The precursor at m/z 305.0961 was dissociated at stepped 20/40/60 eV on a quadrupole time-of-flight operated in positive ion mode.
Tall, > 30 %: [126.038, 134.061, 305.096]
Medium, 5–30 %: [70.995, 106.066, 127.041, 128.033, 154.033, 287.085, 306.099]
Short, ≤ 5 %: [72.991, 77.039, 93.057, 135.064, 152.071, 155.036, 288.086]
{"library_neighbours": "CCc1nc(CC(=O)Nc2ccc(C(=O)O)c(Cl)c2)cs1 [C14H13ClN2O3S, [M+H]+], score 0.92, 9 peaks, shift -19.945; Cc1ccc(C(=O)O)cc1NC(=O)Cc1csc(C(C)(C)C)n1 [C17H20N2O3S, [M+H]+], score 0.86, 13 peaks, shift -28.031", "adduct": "[M+H]+", "formula": "C15H16N2O3S", "groups": "carboxylic acid; amide; benzene ring; thiazole", "smiles": "s1cc(CC(=O)Nc2ccc(C)c(C(=O)O)c2)nc1CC", "name": "5-[2-(2-ethyl-1,3-thiazol-4-yl)acetamido]-2-methylbenzoic acid"}
